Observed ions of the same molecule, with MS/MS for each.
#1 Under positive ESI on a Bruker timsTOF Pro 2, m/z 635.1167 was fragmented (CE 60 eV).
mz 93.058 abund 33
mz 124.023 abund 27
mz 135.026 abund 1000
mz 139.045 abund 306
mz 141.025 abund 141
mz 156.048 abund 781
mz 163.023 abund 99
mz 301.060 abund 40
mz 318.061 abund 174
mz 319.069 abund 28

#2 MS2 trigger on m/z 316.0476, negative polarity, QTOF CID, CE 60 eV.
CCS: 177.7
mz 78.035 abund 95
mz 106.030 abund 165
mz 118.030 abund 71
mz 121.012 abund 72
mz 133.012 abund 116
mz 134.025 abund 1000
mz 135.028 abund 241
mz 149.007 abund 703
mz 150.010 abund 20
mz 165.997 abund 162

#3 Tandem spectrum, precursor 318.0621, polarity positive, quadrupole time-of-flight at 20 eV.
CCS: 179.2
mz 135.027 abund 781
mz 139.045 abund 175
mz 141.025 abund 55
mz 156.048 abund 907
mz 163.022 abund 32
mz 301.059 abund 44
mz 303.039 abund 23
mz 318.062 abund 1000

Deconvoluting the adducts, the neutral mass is 317.0547 from 635.1167 as [2M+H]+, 317.0549 from 316.0476 as [M-H]-, 317.0548 from 318.0621 as [M+H]+.
1. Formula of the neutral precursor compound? C16H15NO2S2
2. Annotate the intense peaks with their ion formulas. from the [2M+H]+ precursor, 318.061 C16H16NO2S2+, 156.048 C7H10NOS+, 141.025 C6H7NOS+, 139.045 C7H9NS+, 135.026 C8H7S+
3. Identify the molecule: N-(4-methanesulfinylphenyl)-2,3-dihydro-1-benzothiophene-3-carboxamide
4. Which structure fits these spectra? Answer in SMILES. CS(=O)c1ccc(NC(=O)C2CSc3ccccc32)cc1
